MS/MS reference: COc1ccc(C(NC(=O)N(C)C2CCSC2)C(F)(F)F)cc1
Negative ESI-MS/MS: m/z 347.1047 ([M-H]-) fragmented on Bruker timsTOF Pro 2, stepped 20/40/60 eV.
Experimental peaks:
68.996, 19% [CF3-]
70.065, 5% [C4H8N-]
116.054, 100% [C5H10NS-]
118.031, 3%
167.019, 5%
173.022, 6% [C8H4F3O-]
173.075, 10% [C7H13N2OS-]
191.026, 3%
195.014, 28% [C9H3F2NO2-]
210.038, 64% [C10H6F2NO2-]
230.044, 60% [C10H7F3NO2-]
287.085, 3% [C15H15N2O2S-]
301.119, 4% [C14H16F3N2O2-]
307.094, 11% [C15H16FN2O2S-]
313.117, 6% [C15H16F3N2O2-]
347.105, 22% [C15H18F3N2O2S-]
CCS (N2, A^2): 180.6
